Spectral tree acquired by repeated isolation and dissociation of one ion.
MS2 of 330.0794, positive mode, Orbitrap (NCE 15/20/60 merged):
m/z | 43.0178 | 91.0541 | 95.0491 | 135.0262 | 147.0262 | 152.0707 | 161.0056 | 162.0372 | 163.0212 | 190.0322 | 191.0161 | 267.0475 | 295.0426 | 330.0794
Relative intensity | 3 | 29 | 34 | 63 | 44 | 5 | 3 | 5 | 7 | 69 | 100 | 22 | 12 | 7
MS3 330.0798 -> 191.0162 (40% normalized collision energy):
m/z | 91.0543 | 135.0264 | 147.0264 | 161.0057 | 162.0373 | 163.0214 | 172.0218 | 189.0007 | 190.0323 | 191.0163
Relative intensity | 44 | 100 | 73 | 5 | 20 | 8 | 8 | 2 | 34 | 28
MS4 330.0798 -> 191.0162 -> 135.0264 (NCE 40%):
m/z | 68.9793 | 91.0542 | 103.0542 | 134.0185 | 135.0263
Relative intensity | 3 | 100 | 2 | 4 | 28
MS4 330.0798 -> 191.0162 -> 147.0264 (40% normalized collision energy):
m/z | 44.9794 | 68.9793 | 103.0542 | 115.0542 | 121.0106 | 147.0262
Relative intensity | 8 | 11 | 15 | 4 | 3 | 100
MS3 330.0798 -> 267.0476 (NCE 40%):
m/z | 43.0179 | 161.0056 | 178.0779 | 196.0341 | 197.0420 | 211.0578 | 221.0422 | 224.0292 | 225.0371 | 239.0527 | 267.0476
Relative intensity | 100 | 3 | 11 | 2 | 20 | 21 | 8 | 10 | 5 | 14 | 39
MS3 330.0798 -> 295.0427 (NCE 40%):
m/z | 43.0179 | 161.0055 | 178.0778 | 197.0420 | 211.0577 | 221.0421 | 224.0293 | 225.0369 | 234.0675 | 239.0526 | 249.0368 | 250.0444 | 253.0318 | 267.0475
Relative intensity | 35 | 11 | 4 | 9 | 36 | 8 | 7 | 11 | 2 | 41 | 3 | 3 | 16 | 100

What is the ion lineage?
C17H16NO4S+ -(C7H9NO2)-> C10H7O2S+ -(C2O2)-> C8H7S+
C17H16NO4S+ -(C7H9NO2)-> C10H7O2S+ -(CO2)-> C9H7S+
C17H16NO4S+ -(CH5NO2)-> C16H11O2S+
C17H16NO4S+ -(H5NO)-> C17H11O3S+
{"adduct": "[M+H]+", "formula": "C17H15NO4S", "smiles": "c1ccc2c(CNC(=O)Cc3ccc(C)o3)c(C(=O)O)sc2c1"}
